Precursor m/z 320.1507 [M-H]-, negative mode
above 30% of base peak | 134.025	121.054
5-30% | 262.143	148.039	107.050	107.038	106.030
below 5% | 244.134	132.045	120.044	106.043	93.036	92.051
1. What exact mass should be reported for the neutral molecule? 321.1576
2. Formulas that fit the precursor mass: C17H23NO5 (+1.1 ppm), C15H25F2NO2S (+1.8 ppm), C17H24ClN3O (-8.8 ppm), C10H23F4N5S (-9.5 ppm); 27 CHNOPSFCl formulas within 10 ppm
3. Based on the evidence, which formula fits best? C17H23NO5
4. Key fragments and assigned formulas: 134.025 C7H4NO2-; 121.054 C7H7NO-; 107.050 C7H7O-
5. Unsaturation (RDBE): 7
6. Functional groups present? carboxylic acid, amide, benzene ring
7. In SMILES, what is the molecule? Cc1cc(OCC(=O)O)ccc1NC(=O)C(C)C1CCOCC1
8. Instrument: Bruker timsTOF Pro 2
9. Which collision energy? 60 eV
10. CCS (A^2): 181.8
